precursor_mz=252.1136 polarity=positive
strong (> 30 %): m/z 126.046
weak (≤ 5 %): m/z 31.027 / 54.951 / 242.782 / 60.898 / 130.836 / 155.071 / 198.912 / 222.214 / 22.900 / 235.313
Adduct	[M+H-H2O]+
Neutral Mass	269.1176
Formula	C12H16FN3O3
Smiles	O=C(O)C(CNc1ncc(F)cn1)C1CCOCC1
Instrument	Bruker timsTOF Pro 2
Collision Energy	stepped 20/40/60 eV
Ccs	149.5
